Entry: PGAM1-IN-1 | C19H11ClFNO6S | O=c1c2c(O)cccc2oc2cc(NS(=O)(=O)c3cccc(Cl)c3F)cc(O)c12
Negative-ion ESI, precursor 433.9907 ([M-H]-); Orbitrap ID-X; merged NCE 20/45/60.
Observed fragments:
strong (>30%): 433.989 [C19H10ClFNO6S-]
medium (5-30%): 214.027 241.037 242.045 350.021 370.027 413.983 [C19H9ClNO6S-]
weak (<5%): 199.040 [C12H7O3-] 286.050 314.045 378.006 [C19H8NO6S-]
